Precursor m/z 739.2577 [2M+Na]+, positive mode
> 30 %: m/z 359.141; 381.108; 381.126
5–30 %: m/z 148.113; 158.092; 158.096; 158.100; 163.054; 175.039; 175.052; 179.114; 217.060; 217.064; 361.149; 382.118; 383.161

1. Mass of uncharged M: 358.1351
2. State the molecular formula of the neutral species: C19H22N2O3S
3. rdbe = 10
4. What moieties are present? sulfone; urea; benzene ring; pyrrolidine
5. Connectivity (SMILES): CS(=O)(=O)c1ccc(CNC(=O)N2CCC(c3ccccc3)C2)cc1
6. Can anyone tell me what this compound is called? N-[(4-methanesulfonylphenyl)methyl]-3-phenylpyrrolidine-1-carboxamide
7. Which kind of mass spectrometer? Bruker timsTOF Pro 2
8. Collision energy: 60 eV
9. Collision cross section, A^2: 265.7
